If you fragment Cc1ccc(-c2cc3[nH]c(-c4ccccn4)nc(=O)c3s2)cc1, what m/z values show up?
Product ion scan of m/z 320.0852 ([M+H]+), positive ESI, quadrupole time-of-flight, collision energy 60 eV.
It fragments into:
MZ | Int.
78.0354 | 0.14
91.0556 | 0.04
105.0461 | 0.06
115.0551 | 0.09
117.0711 | 0.14
127.0553 | 0.11
128.0625 | 0.17
129.0707 | 0.24
143.0739 | 0.06
144.0816 | 1.00
154.0659 | 0.05
161.0429 | 0.62
171.0274 | 0.03
173.0307 | 0.10
186.0379 | 0.02
188.0534 | 0.03
216.0493 | 0.14
